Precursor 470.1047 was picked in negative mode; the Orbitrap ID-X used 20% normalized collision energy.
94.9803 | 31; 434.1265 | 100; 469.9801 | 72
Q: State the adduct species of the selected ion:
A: [M+Cl]-
Q: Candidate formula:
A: C24H22ClN3O3
